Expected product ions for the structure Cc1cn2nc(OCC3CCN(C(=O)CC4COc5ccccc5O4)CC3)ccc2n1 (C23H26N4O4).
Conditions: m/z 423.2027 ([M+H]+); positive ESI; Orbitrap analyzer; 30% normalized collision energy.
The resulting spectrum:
|m/z (Th)|Height (%)|Annotation|
|---|---|---|
|98.0963|100|C6H12N+|
|150.0661|71|C7H8N3O+|
|274.1440|18|C16H20NO3+|
|423.2004|11||
|326.1135|3|C17H16N3O4+|
